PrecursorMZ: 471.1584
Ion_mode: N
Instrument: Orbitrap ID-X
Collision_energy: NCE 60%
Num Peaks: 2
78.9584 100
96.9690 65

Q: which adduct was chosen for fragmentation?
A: [M-H]-
Q: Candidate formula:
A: C22H30FO8P
Q: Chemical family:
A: Steroids and steroid derivatives / Pregnane steroids
Q: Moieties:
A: ketone, alcohol, phosphate, steroid-type tetracycle
Q: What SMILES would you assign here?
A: CC1CC2C3CCC4=CC(=O)C=CC4(C)C3(F)C(O)CC2(C)C1(O)C(=O)COP(=O)(O)O
